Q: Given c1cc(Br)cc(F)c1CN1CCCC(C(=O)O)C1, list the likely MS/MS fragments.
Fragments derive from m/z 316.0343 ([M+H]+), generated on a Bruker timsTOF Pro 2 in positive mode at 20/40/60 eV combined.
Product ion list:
strong (>30%): 186.9559 316.0348
medium (5-30%): 107.0298 108.0376
